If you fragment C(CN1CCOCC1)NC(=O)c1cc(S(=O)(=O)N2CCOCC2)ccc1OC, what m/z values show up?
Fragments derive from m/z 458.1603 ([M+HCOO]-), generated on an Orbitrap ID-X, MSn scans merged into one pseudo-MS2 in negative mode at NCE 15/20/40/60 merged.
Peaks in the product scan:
Major | 44.9977 150.0230 412.1540
Moderate | 64.9700 93.0345 139.9938 141.0016 162.0925 226.0544 228.0698 248.1177 256.0647 398.1383
Minor | 63.9623 156.9964 242.0485
